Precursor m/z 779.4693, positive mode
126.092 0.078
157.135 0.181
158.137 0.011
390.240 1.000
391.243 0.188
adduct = [2M+H]+
formula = C21H31N3O4
fragments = 390.240 C21H32N3O4+, 157.135 C8H17N2O+, 126.092 C7H12NO+
smiles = CN(C(=O)NCC(C)(C)c1ccc2c(c1)OCCO2)C1CCN2CCOC1C2
name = 1-[2-(2,3-dihydro-1,4-benzodioxin-6-yl)-2-methylpropyl]-3-methyl-3-{4-oxa-1-azabicyclo[3.3.1]nonan-6-yl}urea
instrument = Bruker timsTOF Pro 2
collision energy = stepped 20/40/60 eV
ccs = 283.0
